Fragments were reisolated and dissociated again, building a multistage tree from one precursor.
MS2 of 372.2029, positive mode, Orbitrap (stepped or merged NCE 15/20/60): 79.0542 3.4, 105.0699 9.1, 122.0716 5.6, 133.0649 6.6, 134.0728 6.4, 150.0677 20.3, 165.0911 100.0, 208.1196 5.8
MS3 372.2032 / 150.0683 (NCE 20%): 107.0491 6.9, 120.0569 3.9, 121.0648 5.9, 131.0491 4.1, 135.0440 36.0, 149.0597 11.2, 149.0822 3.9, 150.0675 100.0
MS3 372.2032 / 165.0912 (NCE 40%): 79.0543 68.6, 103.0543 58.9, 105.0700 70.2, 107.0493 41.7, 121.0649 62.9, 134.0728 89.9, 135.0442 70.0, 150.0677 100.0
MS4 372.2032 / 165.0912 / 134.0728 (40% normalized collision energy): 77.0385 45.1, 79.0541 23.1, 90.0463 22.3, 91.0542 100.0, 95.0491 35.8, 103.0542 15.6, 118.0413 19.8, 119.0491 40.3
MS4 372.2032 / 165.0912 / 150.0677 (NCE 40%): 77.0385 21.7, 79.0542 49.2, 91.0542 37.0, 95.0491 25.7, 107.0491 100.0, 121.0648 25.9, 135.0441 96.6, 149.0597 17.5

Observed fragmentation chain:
C19H26N5O3+, minus C10H16N5O gives C9H10O2+
C19H26N5O3+, minus C9H13N5O gives C10H13O2+, minus CH3O gives C9H10O+
C19H26N5O3+, minus C9H13N5O gives C10H13O2+, minus CH3 gives C9H10O2+
ADDUCT: [M+H]+
FORMULA: C19H25N5O3
SMILES: COc1ccc(C(C)NC(=O)N2CCN(c3ncccn3)CC2)cc1OC
